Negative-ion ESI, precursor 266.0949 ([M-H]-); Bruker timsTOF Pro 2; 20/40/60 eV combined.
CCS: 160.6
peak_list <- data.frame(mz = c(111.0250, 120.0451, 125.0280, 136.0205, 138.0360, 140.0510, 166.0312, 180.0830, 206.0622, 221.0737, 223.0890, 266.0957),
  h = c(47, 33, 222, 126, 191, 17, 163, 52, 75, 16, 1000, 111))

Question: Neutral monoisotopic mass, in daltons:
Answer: 267.1019
Question: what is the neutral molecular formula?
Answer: C12H14FN3O3
Question: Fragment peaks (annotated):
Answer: 223.0890 C11H12FN2O2-, 138.0360 C7H5FNO-, 125.0280 C6H4FNO-
Question: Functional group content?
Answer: amide; imide; aniline nitrogen; urea; benzene ring; aryl fluoride
Question: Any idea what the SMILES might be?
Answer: CC1CN(CC(=O)NC(N)=O)c2cccc(F)c2O1
Question: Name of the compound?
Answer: [2-(8-fluoro-2-methyl-3,4-dihydro-2H-1,4-benzoxazin-4-yl)acetyl]urea
